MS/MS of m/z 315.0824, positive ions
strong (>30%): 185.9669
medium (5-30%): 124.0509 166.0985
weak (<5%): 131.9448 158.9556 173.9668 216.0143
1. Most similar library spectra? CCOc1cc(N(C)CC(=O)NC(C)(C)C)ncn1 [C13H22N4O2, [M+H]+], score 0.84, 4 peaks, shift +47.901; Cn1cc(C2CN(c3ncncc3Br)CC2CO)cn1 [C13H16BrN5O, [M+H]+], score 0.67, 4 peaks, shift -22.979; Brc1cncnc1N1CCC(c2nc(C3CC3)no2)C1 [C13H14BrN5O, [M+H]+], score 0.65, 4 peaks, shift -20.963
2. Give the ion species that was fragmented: [M+H]+
3. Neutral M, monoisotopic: 314.0742
4. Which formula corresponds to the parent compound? C12H19BrN4O
5. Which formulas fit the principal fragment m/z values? 185.9669 C5H5BrN3+, 173.9668 C4H5BrN3+, 158.9556 C4H4BrN2+
6. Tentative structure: CCCNC(=O)CN(CCC)c1ncncc1Br
7. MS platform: Bruker timsTOF Pro 2
8. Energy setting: 40 eV
